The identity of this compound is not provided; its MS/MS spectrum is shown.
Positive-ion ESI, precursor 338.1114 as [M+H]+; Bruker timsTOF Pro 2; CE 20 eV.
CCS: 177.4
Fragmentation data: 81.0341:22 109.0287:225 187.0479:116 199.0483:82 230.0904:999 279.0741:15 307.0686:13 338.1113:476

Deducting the [M+H]+ adduct from the precursor gives 338.1114 - 1.0073 = 337.1041 Da.
Elemental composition C16H14F3N3O2 (+0.9 ppm, RDBE 10), picked from 73 formulas within 10 ppm.
Candidate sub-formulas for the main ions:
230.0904 C10H11F3N3+, loss of C6H4O2
199.0483 C9H6F3N2+, loss of C7H9NO2
187.0479 C8H6F3N2+, loss of C8H9NO2
109.0287 C6H5O2+, loss of C10H10F3N3
Assigned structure CN(Cc1nc2cc(C(F)(F)F)ccc2[nH]1)C(=O)Cc1ccoc1; molecular formula C16H14F3N3O2.
